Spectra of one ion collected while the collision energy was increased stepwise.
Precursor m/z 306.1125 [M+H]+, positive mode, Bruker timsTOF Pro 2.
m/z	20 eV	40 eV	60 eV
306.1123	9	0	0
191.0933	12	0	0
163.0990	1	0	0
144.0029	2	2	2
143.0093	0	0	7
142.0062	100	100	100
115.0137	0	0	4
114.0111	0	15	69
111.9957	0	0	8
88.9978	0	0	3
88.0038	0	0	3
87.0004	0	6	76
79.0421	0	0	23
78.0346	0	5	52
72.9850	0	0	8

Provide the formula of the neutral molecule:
C14H16ClN5O
Molecule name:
2-[4-(4-chloro-1-methyl-1H-pyrrole-2-carbonyl)piperazin-1-yl]pyrimidine
Elucidated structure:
C1CN(C(=O)c2cc(Cl)cn2C)CCN1c1ncccn1
